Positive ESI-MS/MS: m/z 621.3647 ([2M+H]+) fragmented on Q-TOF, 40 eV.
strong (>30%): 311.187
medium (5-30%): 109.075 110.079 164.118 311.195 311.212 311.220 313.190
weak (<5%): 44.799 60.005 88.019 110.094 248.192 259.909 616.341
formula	C18H22N4O
smiles	CC(C(=O)N1CCc2ccccc21)N1CCc2c(ncn2C)C1
name	1-(2,3-dihydro-1H-indol-1-yl)-2-{1-methyl-1H,4H,5H,6H,7H-imidazo[4,5-c]pyridin-5-yl}propan-1-one
